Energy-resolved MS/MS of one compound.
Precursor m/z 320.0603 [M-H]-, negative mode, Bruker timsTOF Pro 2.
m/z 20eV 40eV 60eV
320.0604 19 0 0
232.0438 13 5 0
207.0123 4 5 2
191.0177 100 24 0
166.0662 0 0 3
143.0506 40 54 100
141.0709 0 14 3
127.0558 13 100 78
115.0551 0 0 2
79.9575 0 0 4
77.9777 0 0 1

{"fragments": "232.0438 C12H10NO2S-; 191.0177 C10H7O2S-; 127.0558 C10H7-", "formula": "C15H15NO5S", "smiles": "c1ccc(S(=O)(=O)N2CCOCC2C(=O)O)c2ccccc12"}
